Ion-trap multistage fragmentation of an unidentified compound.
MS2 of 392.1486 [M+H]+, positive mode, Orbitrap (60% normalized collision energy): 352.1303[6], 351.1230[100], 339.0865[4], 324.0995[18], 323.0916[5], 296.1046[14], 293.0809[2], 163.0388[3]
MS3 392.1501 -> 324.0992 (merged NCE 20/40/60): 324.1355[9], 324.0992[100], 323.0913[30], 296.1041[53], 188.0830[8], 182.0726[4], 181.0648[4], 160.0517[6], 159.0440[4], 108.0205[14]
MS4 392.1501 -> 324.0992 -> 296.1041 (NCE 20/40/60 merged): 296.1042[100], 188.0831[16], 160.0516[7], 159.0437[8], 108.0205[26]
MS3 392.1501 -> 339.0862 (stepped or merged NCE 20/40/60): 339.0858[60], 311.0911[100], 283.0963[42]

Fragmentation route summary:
C23H22NO5+ -(C4H6N)-> C19H16O5+ -(CO)-> C18H16O4+
{"formula": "C23H21NO5", "smiles": "CCc1cc2c(=O)c(-c3ccc4c(c3)OCCCO4)c(C)oc2cc1OCC#N"}
